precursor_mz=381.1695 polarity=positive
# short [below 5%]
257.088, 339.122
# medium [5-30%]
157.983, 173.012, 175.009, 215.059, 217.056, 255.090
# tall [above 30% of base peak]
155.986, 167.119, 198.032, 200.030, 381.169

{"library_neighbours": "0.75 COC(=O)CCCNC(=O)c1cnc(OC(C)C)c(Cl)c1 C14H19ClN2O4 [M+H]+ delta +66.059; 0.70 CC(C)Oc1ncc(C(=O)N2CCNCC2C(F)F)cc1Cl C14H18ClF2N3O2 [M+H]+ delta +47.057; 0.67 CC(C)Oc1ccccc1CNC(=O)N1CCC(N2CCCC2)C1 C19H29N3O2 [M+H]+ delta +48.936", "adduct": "[M+H]+", "formula": "C18H25ClN4O3", "fragments": "255.090 C12H16ClN2O2+; 215.059 C9H12ClN2O2+; 198.032 C9H9ClNO2+; 173.012 C6H6ClN2O2+; 167.119 C9H15N2O+; 155.986 C6H3ClNO2+", "name": "N-[2-(5-tert-butyl-1,2,4-oxadiazol-3-yl)propan-2-yl]-5-chloro-6-(propan-2-yloxy)pyridine-3-carboxamide", "smiles": "CC(C)Oc1ncc(C(=O)NC(C)(C)c2noc(C(C)(C)C)n2)cc1Cl", "instrument": "Bruker timsTOF Pro 2", "collision_energy": "20 eV", "ccs": "200.8"}
